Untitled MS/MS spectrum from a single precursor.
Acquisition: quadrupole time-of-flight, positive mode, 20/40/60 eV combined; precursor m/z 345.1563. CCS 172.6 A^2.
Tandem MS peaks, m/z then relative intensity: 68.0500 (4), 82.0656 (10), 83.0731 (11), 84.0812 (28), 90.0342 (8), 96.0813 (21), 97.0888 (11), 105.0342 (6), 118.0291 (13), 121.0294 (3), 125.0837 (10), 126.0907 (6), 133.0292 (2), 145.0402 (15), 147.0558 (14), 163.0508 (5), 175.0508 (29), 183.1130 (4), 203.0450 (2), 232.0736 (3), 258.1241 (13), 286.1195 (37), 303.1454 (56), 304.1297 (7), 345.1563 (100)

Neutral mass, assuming [M+H]+: 345.1563 - 1.0073 = 344.1490 Da.
Mass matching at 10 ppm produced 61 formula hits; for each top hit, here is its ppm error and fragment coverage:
C10H20N10O2S -0.3 ppm, 100%
C17H20N4O4 +1.7 ppm, 100%
C11H21N8O3P +4.7 ppm, 99%
C10H17FN10O3 +6.1 ppm, 98%
Coverage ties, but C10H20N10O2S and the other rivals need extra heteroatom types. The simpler C17H20N4O4 is right (+1.7 ppm; RDBE 10).
What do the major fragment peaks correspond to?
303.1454 C15H19N4O3+, loss of ketene (C2H2O)
286.1195 C15H16N3O3+, loss of C2H5NO
258.1241 C14H16N3O2+, loss of C3H5NO2
175.0508 C9H7N2O2+, loss of C8H14N2O2
147.0558 C8H7N2O+, loss of C9H14N2O3
145.0402 C8H5N2O+, loss of C9H16N2O3
118.0291 C7H4NO+, loss of C10H17N3O3
96.0813 C6H10N+, loss of C11H11N3O4
84.0812 C5H10N+, loss of C12H11N3O4; tetrahydropyridinium (piperidine type)
This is N-(1-{2-[4-(1,3,4-oxadiazol-2-yl)phenoxy]acetyl}piperidin-3-yl)acetamide (C17H20N4O4): CC(=O)NC1CCCN(C(=O)COc2ccc(-c3nnco3)cc2)C1
